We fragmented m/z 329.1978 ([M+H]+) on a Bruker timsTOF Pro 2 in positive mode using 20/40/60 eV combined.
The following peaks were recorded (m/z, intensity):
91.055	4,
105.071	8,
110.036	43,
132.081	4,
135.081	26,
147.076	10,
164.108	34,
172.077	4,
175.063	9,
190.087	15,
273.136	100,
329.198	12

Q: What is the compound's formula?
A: C18H24N4O2
Q: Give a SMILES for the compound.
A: COc1cccc2c1CCN(C(=O)Nc1cnn(C(C)(C)C)c1)C2
